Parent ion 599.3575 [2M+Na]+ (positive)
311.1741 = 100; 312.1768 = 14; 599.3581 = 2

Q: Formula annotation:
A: C17H24N2O2
Q: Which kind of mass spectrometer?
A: Bruker timsTOF Pro 2
Q: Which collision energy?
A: 20 eV
Q: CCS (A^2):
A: 239.7
